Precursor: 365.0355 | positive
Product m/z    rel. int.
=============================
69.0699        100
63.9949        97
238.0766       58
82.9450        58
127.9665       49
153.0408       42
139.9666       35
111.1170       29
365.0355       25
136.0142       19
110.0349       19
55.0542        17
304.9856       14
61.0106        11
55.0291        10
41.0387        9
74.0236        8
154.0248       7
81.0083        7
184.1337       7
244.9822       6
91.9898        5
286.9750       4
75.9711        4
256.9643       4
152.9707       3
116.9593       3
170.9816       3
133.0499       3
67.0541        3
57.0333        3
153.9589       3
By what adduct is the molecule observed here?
[M+H]+
What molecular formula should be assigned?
C12H20Cl4N2O2
Identify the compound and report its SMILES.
O=C(NCCCCCCCCNC(=O)C(Cl)Cl)C(Cl)Cl
Which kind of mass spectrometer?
Orbitrap ID-X, MSn scans merged into one pseudo-MS2
Which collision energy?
stepped or merged NCE 20/30/40/60
